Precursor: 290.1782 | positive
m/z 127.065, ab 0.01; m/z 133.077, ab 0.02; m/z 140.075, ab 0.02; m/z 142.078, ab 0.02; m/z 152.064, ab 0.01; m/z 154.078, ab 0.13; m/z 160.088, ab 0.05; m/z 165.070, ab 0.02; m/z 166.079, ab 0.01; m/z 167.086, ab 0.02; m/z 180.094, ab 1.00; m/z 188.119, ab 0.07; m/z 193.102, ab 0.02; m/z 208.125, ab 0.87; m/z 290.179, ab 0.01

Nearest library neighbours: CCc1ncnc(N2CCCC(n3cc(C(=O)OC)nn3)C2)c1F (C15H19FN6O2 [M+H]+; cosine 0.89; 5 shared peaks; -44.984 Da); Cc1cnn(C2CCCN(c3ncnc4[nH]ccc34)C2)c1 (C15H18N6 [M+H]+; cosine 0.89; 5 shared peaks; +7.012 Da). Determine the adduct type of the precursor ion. [M+H]+. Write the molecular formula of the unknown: C15H20FN5. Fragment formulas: 208.125 C11H15FN3+; 180.094 C9H11FN3+; 154.078 C7H9FN3+. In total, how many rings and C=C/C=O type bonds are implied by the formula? 8. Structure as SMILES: C1CCN(c2ncnc(CC)c2F)CC1n1cc(C)cn1. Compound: 4-ethyl-5-fluoro-6-[3-(4-methyl-1H-pyrazol-1-yl)piperidin-1-yl]pyrimidine. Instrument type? Bruker timsTOF Pro 2. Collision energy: 40 eV. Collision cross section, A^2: 163.1.
